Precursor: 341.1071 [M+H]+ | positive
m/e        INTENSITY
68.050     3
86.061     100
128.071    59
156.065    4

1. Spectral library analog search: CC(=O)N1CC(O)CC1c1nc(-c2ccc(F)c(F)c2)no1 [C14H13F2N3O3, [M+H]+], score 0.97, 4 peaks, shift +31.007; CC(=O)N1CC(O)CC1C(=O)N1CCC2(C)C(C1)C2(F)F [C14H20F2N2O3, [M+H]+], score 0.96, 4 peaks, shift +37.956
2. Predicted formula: C16H18ClFN2O3
3. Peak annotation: 156.065 C7H10NO3+, 128.071 C6H10NO2+, 86.061 C4H8NO+, 68.050 C4H6N+
4. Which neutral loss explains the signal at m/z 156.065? C9H9ClFN
5. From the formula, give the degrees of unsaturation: 8
6. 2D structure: N1(C(=O)C2CC(O)CN2C(C)=O)CCc2c(Cl)cc(F)cc2C1
7. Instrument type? Bruker timsTOF Pro 2
8. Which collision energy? 40 eV
9. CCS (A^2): 177.1
